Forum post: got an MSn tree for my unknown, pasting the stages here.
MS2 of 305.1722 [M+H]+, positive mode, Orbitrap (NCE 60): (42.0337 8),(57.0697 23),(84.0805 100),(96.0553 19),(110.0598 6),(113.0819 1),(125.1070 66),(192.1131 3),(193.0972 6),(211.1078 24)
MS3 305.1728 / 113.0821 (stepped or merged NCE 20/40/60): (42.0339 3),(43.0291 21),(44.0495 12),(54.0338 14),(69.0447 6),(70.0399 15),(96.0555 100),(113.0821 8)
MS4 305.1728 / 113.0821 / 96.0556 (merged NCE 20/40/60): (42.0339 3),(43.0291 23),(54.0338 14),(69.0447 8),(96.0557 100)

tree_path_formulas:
C14H21N6O2+, minus C10H12N2O2 gives C4H9N4+, minus H3N gives C4H6N3+
{"formula": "C14H20N6O2", "smiles": "Cc1nc(C(C)(C)C)[nH]c(=O)c1C(=O)NC(C)c1ncn[nH]1"}
